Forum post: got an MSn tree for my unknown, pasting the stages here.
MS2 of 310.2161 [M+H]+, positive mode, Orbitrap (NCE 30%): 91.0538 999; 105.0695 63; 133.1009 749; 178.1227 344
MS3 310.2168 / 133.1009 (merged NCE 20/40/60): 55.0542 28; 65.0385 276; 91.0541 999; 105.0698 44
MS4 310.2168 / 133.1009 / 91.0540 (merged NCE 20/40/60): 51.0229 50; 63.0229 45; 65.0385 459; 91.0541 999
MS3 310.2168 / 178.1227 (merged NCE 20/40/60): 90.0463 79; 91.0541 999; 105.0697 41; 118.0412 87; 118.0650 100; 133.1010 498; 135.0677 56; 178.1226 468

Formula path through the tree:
C21H28NO+, minus C11H15NO gives C10H13+, minus C3H6 gives C7H7+
C21H28NO+, minus C10H12 gives C11H16NO+
State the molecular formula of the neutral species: C21H27NO
Top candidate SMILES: CC(C)C(NC(=O)C(c1ccccc1)C(C)C)c1ccccc1
